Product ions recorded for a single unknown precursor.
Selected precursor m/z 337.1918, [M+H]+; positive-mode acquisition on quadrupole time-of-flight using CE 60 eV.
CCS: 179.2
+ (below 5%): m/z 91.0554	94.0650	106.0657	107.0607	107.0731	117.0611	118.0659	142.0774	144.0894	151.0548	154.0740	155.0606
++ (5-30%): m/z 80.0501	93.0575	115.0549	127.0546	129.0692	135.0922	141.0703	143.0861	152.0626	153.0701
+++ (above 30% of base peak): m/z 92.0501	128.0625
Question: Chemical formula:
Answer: C21H24N2O2
Question: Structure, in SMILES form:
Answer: COCCN(Cc1ccccn1)C(=O)C1CC12CCc1ccccc12
